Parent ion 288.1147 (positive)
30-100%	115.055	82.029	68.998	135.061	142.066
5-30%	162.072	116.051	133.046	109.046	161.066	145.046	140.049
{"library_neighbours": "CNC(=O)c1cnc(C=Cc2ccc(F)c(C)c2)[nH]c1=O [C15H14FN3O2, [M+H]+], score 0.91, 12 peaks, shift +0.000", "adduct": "[M+H]+", "formula": "C15H14FN3O2", "precursor_ion": "C15H15FN3O2+", "fragments": "135.061 C9H8F+; 133.046 C9H6F+; 109.046 C7H6F+", "rdbe": "10", "smiles": "CNC(=O)c1cnc(C=Cc2cc(C)ccc2F)[nH]c1=O", "instrument": "Bruker timsTOF Pro 2", "collision_energy": "60 eV", "ccs": "170.5"}
